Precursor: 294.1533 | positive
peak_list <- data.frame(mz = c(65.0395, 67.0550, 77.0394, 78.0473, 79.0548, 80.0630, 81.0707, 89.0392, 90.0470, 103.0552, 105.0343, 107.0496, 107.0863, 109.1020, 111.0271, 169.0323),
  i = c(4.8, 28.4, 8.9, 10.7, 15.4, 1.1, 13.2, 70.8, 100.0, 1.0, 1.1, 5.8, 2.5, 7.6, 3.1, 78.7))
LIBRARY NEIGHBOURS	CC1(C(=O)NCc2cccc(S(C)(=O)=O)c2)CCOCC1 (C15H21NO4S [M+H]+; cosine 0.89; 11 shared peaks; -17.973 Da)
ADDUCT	[M+H]+
NEUTRAL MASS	293.1449
FORMULA	C16H23NO2S
FRAGMENTS	169.0323 C8H9O2S+, 90.0470 C7H6+, 89.0392 C7H5+, 79.0548 C6H7+, 67.0550 C5H7+
SMILES	c1ccc(CNC2CC3CCC(C3)C2)cc1S(C)(=O)=O
INSTRUMENT	Bruker timsTOF Pro 2
COLLISION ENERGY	60 eV
CCS	176.3
